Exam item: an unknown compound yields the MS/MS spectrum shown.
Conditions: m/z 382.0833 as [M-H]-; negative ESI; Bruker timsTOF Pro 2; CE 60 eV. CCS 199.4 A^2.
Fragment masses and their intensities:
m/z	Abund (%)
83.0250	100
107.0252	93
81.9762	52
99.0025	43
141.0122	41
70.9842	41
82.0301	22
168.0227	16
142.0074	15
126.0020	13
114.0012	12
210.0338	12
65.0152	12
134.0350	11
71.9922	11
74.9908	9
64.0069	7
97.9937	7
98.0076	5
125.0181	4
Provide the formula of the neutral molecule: C17H16F3N3O2S
Tentative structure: N(C(C)=O)c1nc(C(=O)NC2CC(c3ccc(C(F)(F)F)cc3)C2)cs1
